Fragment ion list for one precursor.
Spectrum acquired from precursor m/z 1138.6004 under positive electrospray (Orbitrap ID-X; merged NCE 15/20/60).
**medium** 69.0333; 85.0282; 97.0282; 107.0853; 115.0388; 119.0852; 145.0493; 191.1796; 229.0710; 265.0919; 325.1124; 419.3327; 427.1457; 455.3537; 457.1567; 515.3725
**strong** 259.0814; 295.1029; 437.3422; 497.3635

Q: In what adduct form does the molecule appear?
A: [M+NH4]+
Q: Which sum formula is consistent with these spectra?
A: C54H88O24
Q: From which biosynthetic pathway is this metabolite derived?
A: Terpenoids > Triterpenoids
Q: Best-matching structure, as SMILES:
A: CC(=O)OC1CC(C)(C)CC2C13C(O)CC1(C)C4(C)CCC5C(C)(C)C(OC6OCC(OC7OC(CO)C(O)C(O)C7OC7OCC(O)C(O)C7O)C(O)C6OC6OC(CO)C(O)C(O)C6O)CCC5(C)C4CCC21OC3O
Q: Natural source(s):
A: Anagallis arvensis
